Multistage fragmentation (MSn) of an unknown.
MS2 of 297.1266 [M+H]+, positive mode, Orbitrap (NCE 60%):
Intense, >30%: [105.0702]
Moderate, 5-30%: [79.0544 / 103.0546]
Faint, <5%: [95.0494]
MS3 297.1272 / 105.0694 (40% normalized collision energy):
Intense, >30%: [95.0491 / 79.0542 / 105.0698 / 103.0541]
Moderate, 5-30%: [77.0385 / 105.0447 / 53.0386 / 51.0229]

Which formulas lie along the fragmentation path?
C14H21N2O3S+, minus C6H12N2O3S gives C8H9+
Best-fit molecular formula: C14H20N2O3S. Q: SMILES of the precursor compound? Cc1cccc(CNC2(C(N)=O)CCS(=O)(=O)CC2)c1.
